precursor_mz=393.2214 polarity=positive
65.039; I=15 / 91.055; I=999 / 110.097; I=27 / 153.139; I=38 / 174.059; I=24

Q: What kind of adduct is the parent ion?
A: [M+H]+
Q: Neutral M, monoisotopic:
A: 392.2134
Q: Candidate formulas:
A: C21H32N2O3S (+1.9 ppm), C26H32OS (-8.3 ppm), C11H27F3N8O4 (+8.6 ppm); 61 CHNOPSFCl formulas within 10 ppm
Q: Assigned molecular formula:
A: C21H32N2O3S
Q: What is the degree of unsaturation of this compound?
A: 7
Q: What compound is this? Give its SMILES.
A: O=S1(=O)CCC(O)(CN2CCC3(CCN(Cc4ccccc4)CC3)C2)CC1
Q: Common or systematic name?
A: 4-({8-benzyl-2,8-diazaspiro[4.5]decan-2-yl}methyl)-4-hydroxy-1lambda6-thiane-1,1-dione
Q: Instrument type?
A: Bruker timsTOF Pro 2
Q: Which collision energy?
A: 60 eV
Q: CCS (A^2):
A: 193.0
